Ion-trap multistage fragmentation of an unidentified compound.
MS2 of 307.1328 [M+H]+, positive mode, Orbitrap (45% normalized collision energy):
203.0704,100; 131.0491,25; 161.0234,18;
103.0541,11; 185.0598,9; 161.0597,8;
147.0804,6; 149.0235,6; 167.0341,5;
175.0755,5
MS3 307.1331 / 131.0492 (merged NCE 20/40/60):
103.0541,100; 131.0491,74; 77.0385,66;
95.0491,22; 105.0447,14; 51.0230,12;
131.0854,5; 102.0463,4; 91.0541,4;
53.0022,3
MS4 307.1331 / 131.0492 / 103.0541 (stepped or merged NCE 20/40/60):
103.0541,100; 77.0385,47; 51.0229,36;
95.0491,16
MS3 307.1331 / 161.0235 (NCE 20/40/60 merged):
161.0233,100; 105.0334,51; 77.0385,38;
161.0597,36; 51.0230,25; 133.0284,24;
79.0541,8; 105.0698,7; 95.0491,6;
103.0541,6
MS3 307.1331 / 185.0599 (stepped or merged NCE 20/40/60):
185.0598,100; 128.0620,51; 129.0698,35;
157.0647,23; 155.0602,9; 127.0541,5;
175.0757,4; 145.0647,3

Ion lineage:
C20H19O3+, minus C11H12O2 gives C9H7O+, minus CO gives C8H7+
C20H19O3+, minus C11H14 gives C9H5O3+
C20H19O3+, minus C8H10O gives C12H9O2+
Q: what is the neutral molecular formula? C20H18O3
Is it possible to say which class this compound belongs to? Phenylpropanoids and polyketides > Linear 1,3-diarylpropanoids > Chalcones and dihydrochalcones
Compound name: lonchocarpin
Structure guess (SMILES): C1(C)(C)C=Cc2c(ccc(C(=O)C=Cc3ccccc3)c2O)O1
